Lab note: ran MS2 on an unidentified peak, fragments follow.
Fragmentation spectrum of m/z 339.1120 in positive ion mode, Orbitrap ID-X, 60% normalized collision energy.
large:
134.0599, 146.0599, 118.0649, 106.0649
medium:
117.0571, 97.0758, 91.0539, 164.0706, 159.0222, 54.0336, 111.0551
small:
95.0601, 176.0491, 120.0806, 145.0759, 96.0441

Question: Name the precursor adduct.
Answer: [M+H]+
Question: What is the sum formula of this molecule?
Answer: C14H18N4O4S
Question: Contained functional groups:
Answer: carboxylic acid, sulfonamide, pyridine, pyrazole
Question: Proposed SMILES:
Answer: Cc1cnn(C)c1S(=O)(=O)NCC(Cc1ccccn1)C(=O)O
